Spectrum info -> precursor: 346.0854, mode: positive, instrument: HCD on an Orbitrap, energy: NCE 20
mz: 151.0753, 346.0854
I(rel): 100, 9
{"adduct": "[M+H]+", "candidate_formulas": "C16H15N3O4S (-0.6 ppm), C19H11F4NO (+1.3 ppm), C24H11NO2 (-2.5 ppm), C11H18F3N3O2S2 (-3.3 ppm), C9H17F6N3S2 (+3.8 ppm); 47 CHNOPSFCl formulas within 5 ppm", "formula": "C16H15N3O4S", "fragments": "151.0753 C9H11O2+", "groups": "carboxylic acid; methoxy; benzene ring; thiophene; pyrimidine", "smiles": "COc1ccc(CNc2ncnc3c(C(=O)O)csc23)c(OC)c1"}
